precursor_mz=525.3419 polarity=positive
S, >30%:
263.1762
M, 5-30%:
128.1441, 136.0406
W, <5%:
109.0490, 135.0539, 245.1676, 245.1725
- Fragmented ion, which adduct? [2M+H]+
- What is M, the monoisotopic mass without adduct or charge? 262.1681
- Neutral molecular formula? C15H22N2O2
- Which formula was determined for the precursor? C30H45N4O4+
- Any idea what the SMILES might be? CCC1CCCCCN1C(=O)c1cncc(C)c1O
- Which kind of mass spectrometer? Bruker timsTOF Pro 2
- Collision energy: stepped 20/40/60 eV
- Collision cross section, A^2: 228.1
